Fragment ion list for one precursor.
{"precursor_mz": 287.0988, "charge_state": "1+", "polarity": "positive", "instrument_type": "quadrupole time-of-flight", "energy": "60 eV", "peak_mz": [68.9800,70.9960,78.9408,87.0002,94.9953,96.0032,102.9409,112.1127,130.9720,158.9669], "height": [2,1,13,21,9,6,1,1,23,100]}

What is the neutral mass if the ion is [M+H]+? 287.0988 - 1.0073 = 286.0915 Da.
42 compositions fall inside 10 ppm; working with C13H19ClN2OS (+3.0 ppm; RDBE 5).
Candidate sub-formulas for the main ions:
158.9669 C6H4ClOS+, loss of C7H16N2
130.9720 C5H4ClS+, loss of C8H16N2O
96.0032 C5H4S+, loss of C8H16ClN2O
94.9953 C5H3S+, loss of C8H17ClN2O
Substructure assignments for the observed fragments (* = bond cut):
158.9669 *C(=O)c1scc(C)c1Cl
130.9720 *c1scc(C)c1Cl
96.0032 *c1scc(C)c1*
94.9953 *c1scc(C)c1*
Formula C13H19ClN2OS - structure Cc1csc(C(=O)N2CCCC(CCN)C2)c1Cl.
